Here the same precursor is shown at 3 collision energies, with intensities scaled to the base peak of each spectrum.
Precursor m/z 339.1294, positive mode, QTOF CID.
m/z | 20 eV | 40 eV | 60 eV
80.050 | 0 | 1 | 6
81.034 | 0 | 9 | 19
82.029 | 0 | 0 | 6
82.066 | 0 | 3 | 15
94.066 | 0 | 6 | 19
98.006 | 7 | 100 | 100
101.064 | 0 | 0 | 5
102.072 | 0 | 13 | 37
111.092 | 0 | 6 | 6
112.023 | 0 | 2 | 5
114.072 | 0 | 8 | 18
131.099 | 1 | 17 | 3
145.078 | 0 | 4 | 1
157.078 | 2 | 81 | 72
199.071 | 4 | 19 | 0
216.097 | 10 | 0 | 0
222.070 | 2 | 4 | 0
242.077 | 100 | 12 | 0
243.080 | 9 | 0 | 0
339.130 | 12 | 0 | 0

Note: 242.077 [C10H13FN3OS+] is the top peak at low CE, replaced by 98.006 [C4H4NS+] once the energy is high.
adduct: [M+H]+
fragments: 242.077 C10H13FN3OS+; 216.097 C9H15FN3S+; 199.071 C9H12FN2S+; 157.078 C7H10FN2O+; 131.099 C6H12FN2+; 114.072 C6H9FN+; 102.072 C5H9FN+; 98.006 C4H4NS+
formula: C15H19FN4O2S
smiles: O=C(NCc1ccoc1)NCC1CC(F)CN1Cc1nccs1
name: 3-{[(2S,4S)-4-fluoro-1-[(1,3-thiazol-2-yl)methyl]pyrrolidin-2-yl]methyl}-1-[(furan-3-yl)methyl]urea
